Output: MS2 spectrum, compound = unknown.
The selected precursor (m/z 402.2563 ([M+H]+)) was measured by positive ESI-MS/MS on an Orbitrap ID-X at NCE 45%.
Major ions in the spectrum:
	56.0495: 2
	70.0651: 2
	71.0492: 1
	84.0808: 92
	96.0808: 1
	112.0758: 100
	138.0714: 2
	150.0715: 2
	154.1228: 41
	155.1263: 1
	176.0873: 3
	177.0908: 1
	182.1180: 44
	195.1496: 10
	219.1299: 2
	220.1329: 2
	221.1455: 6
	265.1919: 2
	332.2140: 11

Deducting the [M+H]+ adduct from the precursor gives 402.2563 - 1.0073 = 401.2490 Da.
22 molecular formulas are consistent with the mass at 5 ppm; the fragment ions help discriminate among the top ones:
C20H33F2N3O3 +0.1 ppm, 95%
C24H36NO2P +1.6 ppm, 93%
C15H31N9O4 -2.2 ppm, 92%
C23H32FN3O2 +2.9 ppm, 100%
best_formula=C23H32FN3O2 ppm_error=+2.9 rdbe=9
Annotated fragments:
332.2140 C19H27FN3O+, loss of C4H6O
221.1455 C13H18FN2+, loss of C10H15NO2
195.1496 C11H19N2O+, loss of C12H14FNO
182.1180 C10H16NO2+, loss of C13H17FN2
176.0873 C11H11FN+, loss of C12H22N2O2
154.1228 C9H16NO+, loss of C14H17FN2O
112.0758 C6H10NO+, loss of C17H23FN2O
84.0808 C5H10N+, loss of C18H23FN2O2; tetrahydropyridinium (piperidine type)
Observed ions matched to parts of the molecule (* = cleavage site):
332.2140 *N1CCCC(C(=O)N2CCC(N3CCc4cc(F)ccc43)CC2)C1
221.1455 *N1CCC(N2CCc3cc(F)ccc32)CC1
195.1496 *C1CCN(C(=O)C2CCCN(*)C2)CC1
182.1180 *C(=O)C1CCCN(C(=O)CCC)C1
The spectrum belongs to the C23H32FN3O2 compound c12cc(F)ccc1N(C1CCN(C(=O)C3CCCN(C(=O)CCC)C3)CC1)CC2.
Be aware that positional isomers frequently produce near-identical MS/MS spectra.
